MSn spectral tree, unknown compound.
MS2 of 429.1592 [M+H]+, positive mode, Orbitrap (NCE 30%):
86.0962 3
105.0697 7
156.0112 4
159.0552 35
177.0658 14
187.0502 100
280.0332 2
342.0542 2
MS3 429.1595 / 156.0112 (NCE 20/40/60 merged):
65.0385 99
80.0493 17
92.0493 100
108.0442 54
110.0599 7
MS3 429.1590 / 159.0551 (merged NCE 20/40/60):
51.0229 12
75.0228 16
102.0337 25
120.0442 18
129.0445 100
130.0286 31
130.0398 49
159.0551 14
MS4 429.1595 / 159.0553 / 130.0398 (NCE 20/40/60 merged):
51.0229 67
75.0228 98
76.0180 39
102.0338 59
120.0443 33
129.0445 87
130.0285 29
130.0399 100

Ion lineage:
C21H25N4O4S+, minus C15H19N3O2 gives C6H6NO2S+
C21H25N4O4S+, minus C12H18N2O3S gives C9H7N2O+
Question: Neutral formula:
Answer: C21H24N4O4S
Question: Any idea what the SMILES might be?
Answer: CCCCN(C)S(=O)(=O)c1ccc(NC(=O)Cn2cnc3ccccc3c2=O)cc1
